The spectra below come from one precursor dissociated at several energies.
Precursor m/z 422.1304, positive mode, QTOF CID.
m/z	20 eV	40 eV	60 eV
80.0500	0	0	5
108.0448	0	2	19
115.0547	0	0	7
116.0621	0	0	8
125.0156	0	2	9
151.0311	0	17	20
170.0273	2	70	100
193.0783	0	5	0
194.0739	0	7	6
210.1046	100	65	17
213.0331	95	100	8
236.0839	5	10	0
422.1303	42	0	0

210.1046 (C12H17ClN+) is most intense at low collision energy but is overtaken by 170.0273 (C7H8NO2S+) at high collision energy.
Adduct	[M+H]+
Fragments	236.0839 C13H15ClNO+, 213.0331 C8H9N2O3S+, 210.1046 C12H17ClN+, 170.0273 C7H8NO2S+, 151.0311 C9H8Cl+, 108.0448 C6H6NO+
Formula	C20H24ClN3O3S
Smiles	CC1(c2ccc(Cl)cc2)CCN(C(=O)NCc2ncccc2S(C)(=O)=O)CC1
Name	4-(4-chlorophenyl)-N-[(3-methanesulfonylpyridin-2-yl)methyl]-4-methylpiperidine-1-carboxamide
